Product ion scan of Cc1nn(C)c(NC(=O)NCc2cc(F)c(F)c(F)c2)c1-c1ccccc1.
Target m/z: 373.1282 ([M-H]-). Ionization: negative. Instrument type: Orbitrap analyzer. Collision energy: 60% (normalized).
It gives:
(170.0727, 57) C10H8N3-;
(171.0801, 1000) C10H9N3-;
(186.1037, 283) C11H12N3-
